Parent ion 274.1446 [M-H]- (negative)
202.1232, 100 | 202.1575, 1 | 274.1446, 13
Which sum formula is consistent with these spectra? C16H21NO3
Precursor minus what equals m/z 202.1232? C3H4O2
Contained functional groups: carboxylic acid; amide; benzene ring
Structure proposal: Cc1ccc(C(=O)N(CCC(=O)O)CC2CC2)cc1C
Instrument: Orbitrap ID-X
Energy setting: NCE 20%
